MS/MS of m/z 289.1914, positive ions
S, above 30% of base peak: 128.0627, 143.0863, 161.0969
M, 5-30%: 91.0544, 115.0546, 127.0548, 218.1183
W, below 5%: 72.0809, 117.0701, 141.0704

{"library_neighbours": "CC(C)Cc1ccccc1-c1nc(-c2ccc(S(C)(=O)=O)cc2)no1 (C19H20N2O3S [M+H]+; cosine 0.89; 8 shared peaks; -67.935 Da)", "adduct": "[M+H]+", "formula": "C17H24N2O2", "fragments": "161.0969 C11H13O+, 143.0863 C11H11+, 128.0627 C10H8+", "smiles": "CC(C)Cc1ccccc1C(=O)NCC(=O)NCC1CC1", "instrument": "Bruker timsTOF Pro 2", "collision_energy": "20/40/60 eV combined", "ccs": "174.9"}
